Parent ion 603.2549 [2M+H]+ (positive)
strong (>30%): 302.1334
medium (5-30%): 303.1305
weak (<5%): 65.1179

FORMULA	C16H19N3OS
FRAGMENTS	302.1334 C16H20N3OS+
INSTRUMENT	Bruker timsTOF Pro 2
COLLISION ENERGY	20 eV
CCS	252.8
